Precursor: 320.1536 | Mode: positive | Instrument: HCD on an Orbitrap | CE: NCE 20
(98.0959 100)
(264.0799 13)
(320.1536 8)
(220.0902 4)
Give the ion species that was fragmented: [M+H]+
Formula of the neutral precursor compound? C15H21N5OS
Substructures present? methoxy, tertiary amine, thioether, benzene ring, pyrrolidine
Top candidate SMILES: COc1ccc(-c2nnc(SCCN3CCCC3)n2N)cc1
